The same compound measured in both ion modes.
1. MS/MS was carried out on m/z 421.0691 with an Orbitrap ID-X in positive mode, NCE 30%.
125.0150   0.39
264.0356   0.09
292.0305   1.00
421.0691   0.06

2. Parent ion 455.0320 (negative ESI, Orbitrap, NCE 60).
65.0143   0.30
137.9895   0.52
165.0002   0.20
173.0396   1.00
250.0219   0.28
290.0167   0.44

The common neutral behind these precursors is 420.0618 from 421.0691 as [M+H]+; 420.0626 from 455.0320 as [M+Cl]-.
{"formula": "C19H15ClF2N4OS", "fragments": "from the [M+H]+ precursor, 264.0356 C12H11ClN3S+; 125.0150 C7H6Cl+", "smiles": "O=C(CSc1cc(NCc2ccc(Cl)cc2)ncn1)Nc1cc(F)ccc1F"}
